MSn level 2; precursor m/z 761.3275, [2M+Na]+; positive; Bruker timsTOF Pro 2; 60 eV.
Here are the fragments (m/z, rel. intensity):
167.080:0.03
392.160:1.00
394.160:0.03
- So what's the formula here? C20H23N3O4
- Best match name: N-methyl-4-{2-[2-(naphthalen-1-yl)acetamido]acetyl}morpholine-3-carboxamide
- Molecular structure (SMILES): CNC(=O)C1COCCN1C(=O)CNC(=O)Cc1cccc2ccccc12
